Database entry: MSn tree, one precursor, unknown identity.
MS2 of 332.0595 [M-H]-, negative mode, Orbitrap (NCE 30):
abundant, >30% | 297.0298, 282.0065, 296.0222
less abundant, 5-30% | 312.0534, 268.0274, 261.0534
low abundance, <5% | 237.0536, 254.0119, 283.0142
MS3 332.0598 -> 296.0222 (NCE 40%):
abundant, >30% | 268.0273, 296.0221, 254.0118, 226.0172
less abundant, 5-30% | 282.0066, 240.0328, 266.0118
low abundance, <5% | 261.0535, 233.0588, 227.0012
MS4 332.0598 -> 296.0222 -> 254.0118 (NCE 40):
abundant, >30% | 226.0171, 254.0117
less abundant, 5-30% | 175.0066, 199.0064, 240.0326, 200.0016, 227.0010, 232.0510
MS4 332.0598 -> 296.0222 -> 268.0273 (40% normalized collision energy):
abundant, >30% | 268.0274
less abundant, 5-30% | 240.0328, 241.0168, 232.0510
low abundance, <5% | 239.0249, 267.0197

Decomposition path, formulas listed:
C16H12ClFN3O2- -(CH5F)-> C15H7ClN3O2- -(C2H2O)-> C13H5ClN3O-
C16H12ClFN3O2- -(CH5F)-> C15H7ClN3O2- -(CO)-> C14H7ClN3O-
Neutral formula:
C16H13ClFN3O2
Annotation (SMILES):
COc1cc2ncnc(Nc3ccc(Cl)cc3F)c2cc1OC
